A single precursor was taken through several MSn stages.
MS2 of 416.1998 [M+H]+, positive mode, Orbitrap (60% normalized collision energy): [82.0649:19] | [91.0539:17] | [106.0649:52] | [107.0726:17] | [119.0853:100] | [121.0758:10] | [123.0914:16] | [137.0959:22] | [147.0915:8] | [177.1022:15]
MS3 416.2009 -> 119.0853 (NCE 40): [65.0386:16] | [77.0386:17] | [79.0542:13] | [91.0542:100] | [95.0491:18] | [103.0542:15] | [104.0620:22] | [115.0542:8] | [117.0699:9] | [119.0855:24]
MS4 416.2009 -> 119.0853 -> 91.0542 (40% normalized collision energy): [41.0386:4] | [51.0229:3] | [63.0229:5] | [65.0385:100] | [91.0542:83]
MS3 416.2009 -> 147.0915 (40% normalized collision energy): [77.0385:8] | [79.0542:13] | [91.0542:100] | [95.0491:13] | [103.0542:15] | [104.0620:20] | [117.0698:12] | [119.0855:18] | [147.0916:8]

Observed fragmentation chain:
C22H30N3O3S+ -(C13H19N3O3S)-> C9H11+ -(C2H4)-> C7H7+
C22H30N3O3S+ -(C13H19NO3S)-> C9H11N2+
Formula: C22H29N3O3S
Smiles: c1cc(C)ncc1CNC(=O)C1CCN(S(=O)(=O)c2c(C)cc(C)cc2C)CC1
